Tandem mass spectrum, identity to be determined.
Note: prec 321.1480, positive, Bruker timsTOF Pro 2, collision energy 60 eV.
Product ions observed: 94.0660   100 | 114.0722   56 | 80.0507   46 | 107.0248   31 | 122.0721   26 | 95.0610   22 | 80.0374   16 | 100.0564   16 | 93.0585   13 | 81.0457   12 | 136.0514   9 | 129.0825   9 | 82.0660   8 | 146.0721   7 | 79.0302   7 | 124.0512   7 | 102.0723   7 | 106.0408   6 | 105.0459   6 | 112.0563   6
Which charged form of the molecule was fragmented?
[M+H]+
Give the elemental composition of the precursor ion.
C14H18FN6O2+
Label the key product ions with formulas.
129.0825 C6H10FN2+; 114.0722 C6H9FN+; 100.0564 C5H7FN+; 82.0660 C5H8N+; 80.0374 C4H4N2+
What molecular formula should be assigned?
C14H17FN6O2
Structure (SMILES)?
N(CC1CC(F)CN1Cc1noc(C)n1)C(=O)c1ccnnc1
